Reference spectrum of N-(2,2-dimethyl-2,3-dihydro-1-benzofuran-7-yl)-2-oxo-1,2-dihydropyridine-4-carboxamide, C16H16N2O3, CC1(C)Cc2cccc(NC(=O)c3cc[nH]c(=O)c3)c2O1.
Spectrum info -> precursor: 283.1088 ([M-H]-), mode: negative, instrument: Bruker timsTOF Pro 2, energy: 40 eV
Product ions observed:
# +++ (> 30 %)
188.072; 265.099
# ++ (5–30 %)
94.030; 172.076; 283.110
# + (≤ 5 %)
119.024; 147.032
